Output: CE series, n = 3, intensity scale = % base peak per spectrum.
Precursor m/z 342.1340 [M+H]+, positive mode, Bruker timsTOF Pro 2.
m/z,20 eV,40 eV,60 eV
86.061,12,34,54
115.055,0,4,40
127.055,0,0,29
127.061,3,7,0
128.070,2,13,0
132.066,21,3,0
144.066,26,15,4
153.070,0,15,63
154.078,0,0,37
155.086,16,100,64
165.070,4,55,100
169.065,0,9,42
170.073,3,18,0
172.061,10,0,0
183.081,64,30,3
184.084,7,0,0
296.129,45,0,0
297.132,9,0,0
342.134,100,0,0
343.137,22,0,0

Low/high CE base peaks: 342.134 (C19H20NO5+) / 165.070 (C13H9+).
FRAGMENTS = 296.129 C18H18NO3+; 183.081 C13H11O+; 170.073 C12H10O+; 169.065 C12H9O+; 165.070 C13H9+; 155.086 C12H11+; 154.078 C12H10+; 153.070 C12H9+
FORMULA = C19H19NO5
SMILES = O=C(O)C1CN(C(=O)COc2ccccc2-c2ccccc2)CCO1
NAME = 4-(2-{[1,1'-biphenyl]-2-yloxy}acetyl)morpholine-2-carboxylic acid
